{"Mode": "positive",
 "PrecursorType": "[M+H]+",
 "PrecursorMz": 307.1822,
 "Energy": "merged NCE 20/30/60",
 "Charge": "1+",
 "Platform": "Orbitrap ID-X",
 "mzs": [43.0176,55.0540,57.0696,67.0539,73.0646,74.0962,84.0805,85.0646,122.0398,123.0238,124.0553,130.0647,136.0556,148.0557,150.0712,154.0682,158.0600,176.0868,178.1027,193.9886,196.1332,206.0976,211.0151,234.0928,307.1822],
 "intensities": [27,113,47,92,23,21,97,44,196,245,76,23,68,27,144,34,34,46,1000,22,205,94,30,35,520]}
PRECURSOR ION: C17H24FN2O2+
DIAGNOSTIC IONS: 84.0805 = tetrahydropyridinium (piperidine type), 57.0696 = butyl cation
FORMULA: C17H23FN2O2
RDBE: 7
SMILES: O=C(NC1CCCN(c2ccccc2F)C1)C1CCOCC1
